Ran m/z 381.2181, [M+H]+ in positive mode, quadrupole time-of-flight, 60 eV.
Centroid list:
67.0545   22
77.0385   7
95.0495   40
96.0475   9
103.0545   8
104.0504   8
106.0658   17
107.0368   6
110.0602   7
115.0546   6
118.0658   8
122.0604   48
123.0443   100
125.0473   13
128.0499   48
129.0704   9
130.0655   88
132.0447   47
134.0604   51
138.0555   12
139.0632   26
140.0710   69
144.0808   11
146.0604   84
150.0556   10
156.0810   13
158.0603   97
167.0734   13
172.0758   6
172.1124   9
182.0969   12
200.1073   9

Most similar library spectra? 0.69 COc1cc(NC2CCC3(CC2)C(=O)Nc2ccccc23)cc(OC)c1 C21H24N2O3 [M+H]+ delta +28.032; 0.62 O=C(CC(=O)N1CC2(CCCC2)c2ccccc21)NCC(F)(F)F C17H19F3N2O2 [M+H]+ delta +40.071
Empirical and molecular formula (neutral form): C23H28N2O3
Formula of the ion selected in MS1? C23H29N2O3+
Which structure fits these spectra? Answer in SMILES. c1(NC2CCC3(CC2)C(=O)Nc2ccccc23)cc(OC)ccc1OC(C)C
Best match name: 4-{[5-methoxy-2-(propan-2-yloxy)phenyl]amino}-1',2'-dihydrospiro[cyclohexane-1,3'-indol]-2'-one
